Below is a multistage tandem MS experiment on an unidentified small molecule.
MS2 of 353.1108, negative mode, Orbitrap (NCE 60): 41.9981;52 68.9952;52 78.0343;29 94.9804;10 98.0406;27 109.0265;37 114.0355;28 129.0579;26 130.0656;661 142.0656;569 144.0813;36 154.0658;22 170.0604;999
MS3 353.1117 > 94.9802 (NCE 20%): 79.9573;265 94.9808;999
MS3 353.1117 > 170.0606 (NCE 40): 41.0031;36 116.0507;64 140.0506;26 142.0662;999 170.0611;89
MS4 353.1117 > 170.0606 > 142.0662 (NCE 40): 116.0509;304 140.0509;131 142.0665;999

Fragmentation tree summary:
C17H16F3N2O3- -(C6H8F3NO2)-> C11H8NO- -(CO)-> C10H8N-
adduct: [M-H]-
formula: C17H17F3N2O3
smiles: Cc1cc2ccccc2n1CC(=O)N1CCC(C(=O)O)(C(F)(F)F)C1
